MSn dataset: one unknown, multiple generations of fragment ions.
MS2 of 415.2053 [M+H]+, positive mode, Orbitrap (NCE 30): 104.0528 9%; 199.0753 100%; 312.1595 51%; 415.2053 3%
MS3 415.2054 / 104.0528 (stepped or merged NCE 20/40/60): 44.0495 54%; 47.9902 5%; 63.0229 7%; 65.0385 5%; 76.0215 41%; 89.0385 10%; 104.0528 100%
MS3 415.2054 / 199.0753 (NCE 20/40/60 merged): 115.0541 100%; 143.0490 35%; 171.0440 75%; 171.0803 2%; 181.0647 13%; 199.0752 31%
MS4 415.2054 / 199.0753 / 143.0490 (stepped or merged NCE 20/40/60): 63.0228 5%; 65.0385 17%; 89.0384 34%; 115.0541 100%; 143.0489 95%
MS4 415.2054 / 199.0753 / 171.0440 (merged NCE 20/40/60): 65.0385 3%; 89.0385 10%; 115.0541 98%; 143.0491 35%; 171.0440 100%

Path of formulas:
C23H31N2O3S+, minus C19H21NO3 gives C4H10NS+
C23H31N2O3S+, minus C10H20N2OS gives C13H11O2+, minus C3H4O gives C10H7O+
C23H31N2O3S+, minus C10H20N2OS gives C13H11O2+, minus C2H4 gives C11H7O2+
1. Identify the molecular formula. C23H30N2O3S
2. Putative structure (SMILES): CCOc1ccc2ccccc2c1C(=O)NCC1(N2CCSCC2)CCOCC1
